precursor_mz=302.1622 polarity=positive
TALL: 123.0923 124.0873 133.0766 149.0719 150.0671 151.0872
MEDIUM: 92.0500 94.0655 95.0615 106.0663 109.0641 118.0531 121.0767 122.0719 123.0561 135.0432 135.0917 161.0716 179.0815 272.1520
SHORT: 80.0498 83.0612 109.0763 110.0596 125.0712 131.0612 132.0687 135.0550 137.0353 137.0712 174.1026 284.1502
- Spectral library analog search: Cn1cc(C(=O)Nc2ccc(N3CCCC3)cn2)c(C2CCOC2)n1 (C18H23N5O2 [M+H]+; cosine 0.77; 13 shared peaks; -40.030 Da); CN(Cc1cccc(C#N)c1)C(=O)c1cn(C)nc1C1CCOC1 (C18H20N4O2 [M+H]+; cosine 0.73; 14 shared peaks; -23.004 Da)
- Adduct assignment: [M+H]+
- Formulas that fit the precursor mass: C10H22F3N5S (+0.4 ppm), C15H19N5O2 (+3.5 ppm), C10H25FN3O4P (-5.8 ppm), C10H19F4N5O (+7.8 ppm), C12H25F2NO3S (+8.6 ppm); 22 CHNOPSFCl formulas within 10 ppm
- Assigned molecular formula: C15H19N5O2
- Inferred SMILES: CNc1ccc(NC(=O)c2cn(C)nc2C2CCOC2)cn1
- Identified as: 1-methyl-N-[6-(methylamino)pyridin-3-yl]-3-(oxolan-3-yl)-1H-pyrazole-4-carboxamide
- Instrument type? Bruker timsTOF Pro 2
- Collision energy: 40 eV
- CCS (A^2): 172.9
